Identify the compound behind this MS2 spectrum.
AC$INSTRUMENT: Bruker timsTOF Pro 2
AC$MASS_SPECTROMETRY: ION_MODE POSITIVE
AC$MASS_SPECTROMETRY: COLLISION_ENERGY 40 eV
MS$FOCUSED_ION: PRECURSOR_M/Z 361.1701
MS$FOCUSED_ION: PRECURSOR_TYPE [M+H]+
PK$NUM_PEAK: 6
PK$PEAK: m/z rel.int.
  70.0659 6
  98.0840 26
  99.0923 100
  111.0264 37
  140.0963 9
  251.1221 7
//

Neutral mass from [M+H]+: 361.1701 - 1.0073 = 360.1628 Da.
How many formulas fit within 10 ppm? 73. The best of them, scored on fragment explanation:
C11H24N10S2 +0.4 ppm, 100%
C18H24N4O2S +2.3 ppm, 100%
C14H24N4O7 -4.7 ppm, 100%
Fragments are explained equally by C18H24N4O2S and C11H24N10S2; identified formula C18H24N4O2S (+2.3 ppm, RDBE 9).
Product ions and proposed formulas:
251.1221 C13H19N2OS+, loss of C5H6N2O
140.0963 C7H12N2O+, loss of C11H13N2OS
111.0264 C6H7S+, loss of C12H18N4O2
99.0923 C5H11N2+, loss of C13H14N2O2S
98.0840 C5H10N2+, loss of C13H15N2O2S
70.0659 C4H8N+, loss of C14H17N3O2S
Annotation: Cc1ccc(CCC(=O)N2CCN(C)C(c3nc(C4CC4)no3)C2)s1, C18H24N4O2S
